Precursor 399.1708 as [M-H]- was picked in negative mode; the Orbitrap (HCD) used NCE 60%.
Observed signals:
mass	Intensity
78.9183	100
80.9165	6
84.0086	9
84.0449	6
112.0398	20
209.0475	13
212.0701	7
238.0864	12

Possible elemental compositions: C22H28ClF3O (0.0 ppm), C12H27Cl2FN10 (-0.1 ppm), C25H24N2O3 (-1.5 ppm), C15H33N2O6PS (-4.0 ppm); 55 CHNOPSFCl formulas within 5 ppm. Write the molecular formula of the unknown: C25H24N2O3. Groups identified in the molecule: amide, lactam, benzene ring. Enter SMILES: CCN1C(=O)c2ccccc2Oc2ccc(C(=O)NCC(C)c3ccccc3)cc21. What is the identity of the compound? 10-ETHYL-11-OXO-N-(2-PHENYLPROPYL)-10,11-DIHYDRODIBENZO[B,F][1,4]OXAZEPINE-8-CARBOXAMIDE.
